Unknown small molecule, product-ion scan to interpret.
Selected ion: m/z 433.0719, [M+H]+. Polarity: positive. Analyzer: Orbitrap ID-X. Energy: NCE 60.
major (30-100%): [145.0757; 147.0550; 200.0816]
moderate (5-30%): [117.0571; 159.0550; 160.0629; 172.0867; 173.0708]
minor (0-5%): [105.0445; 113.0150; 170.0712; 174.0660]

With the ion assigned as [M+H]+, the free molecule has mass 433.0719 - 1.0073 = 432.0646.
Elemental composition C19H17ClN4O4S (-3.0 ppm, RDBE 13), picked from 171 formulas within 5 ppm.
Major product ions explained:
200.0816 C11H10N3O+, loss of C8H8ClNO3S
174.0660 C9H8N3O+, loss of C10H10ClNO3S
172.0867 C10H10N3+, loss of C9H8ClNO4S
170.0712 C10H8N3+, loss of C9H10ClNO4S
113.0150 C6H6Cl+, loss of C13H12N4O4S
105.0445 C6H5N2+, loss of C13H13ClN2O4S
Each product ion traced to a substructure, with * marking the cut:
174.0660 *n1nc(-c2ccncc2)ccc1=O
113.0150 *c1ccc(Cl)cc1*
It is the C19H17ClN4O4S compound drawn as COc1ccc(Cl)cc1S(=O)(=O)N1CC(n2nc(-c3ccncc3)ccc2=O)C1.
